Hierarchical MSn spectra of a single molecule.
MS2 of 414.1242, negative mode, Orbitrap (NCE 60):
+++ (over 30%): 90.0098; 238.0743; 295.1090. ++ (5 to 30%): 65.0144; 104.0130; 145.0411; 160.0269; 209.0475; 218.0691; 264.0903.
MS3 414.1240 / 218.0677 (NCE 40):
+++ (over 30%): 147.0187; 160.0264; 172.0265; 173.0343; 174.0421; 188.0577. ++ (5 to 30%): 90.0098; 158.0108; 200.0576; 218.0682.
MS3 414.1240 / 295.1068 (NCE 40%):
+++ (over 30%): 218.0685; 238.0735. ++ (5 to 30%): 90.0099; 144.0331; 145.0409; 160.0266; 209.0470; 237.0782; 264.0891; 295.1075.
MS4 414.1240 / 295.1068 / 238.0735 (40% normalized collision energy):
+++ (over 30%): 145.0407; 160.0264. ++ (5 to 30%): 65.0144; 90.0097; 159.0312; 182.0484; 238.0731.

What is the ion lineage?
C19H20N5O4S-, minus C10H12O2S gives C9H8N5O2-
Identify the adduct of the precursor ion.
[M-H]-
Best-fit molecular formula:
C19H21N5O4S
Connectivity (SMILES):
N#Cc1c(N2CCOCC2)n[nH]c1NC(=O)c1ccc(S(=O)(=O)CC2CC2)cc1
